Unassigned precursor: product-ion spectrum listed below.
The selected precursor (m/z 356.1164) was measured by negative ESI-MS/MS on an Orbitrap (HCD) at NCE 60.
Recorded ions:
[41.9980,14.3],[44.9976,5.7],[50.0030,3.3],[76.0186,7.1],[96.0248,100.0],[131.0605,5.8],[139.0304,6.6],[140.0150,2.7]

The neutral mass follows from [M+HCOO]- as 356.1164 - 44.9982 = 311.1182 Da.
Elemental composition C16H14FN5O (-0.1 ppm, RDBE 12), picked from 17 formulas within 5 ppm.
Can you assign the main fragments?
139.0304 C9H3N2-, loss of C8H12FN3O3
96.0248 C5H3FN-, loss of C12H12N4O3
76.0186 C5H2N-, loss of C12H13FN4O3
50.0030 C3N-, loss of C14H15FN4O3
41.9980 CNO-, loss of C16H15FN4O2; cyanate
Record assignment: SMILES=Cn1cc(-c2ncccc2CNC(=O)c2cncc(F)c2)cn1; formula=C16H14FN5O
